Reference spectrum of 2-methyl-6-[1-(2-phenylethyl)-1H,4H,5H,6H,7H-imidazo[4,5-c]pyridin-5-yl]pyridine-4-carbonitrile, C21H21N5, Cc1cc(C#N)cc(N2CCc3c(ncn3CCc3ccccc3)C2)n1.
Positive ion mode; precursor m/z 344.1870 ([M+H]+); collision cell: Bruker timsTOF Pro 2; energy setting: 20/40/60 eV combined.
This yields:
>30% | 105.0705 [C8H9+], 146.0719 [C8H8N3+], 344.1877 [C21H22N5+]
5-30% | 117.0455 [C7H5N2+], 199.1237 [C13H15N2+], 211.1239 [C14H15N2+]
<5% | 77.0394 [C6H5+], 79.0550 [C6H7+], 90.0346 [C6H4N+], 95.0608 [C5H7N2+], 103.0549 [C8H7+], 119.0610 [C7H7N2+]
